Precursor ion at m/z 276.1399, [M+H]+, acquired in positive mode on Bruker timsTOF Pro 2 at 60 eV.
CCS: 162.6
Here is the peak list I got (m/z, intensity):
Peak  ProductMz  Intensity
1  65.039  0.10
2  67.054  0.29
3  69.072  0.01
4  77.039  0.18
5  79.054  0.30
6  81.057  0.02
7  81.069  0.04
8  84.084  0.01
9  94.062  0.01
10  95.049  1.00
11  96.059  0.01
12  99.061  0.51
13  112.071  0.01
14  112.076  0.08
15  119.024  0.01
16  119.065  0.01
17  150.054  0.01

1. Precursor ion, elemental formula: C13H20F2NO3+
2. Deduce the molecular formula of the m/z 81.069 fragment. C6H9+
3. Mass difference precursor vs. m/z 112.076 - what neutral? C7H10F2O2
4. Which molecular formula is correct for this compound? C13H19F2NO3
5. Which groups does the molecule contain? carboxylic acid; amide
6. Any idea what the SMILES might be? O=C(NC1CCCC1C(=O)O)C1CCC(F)(F)CC1
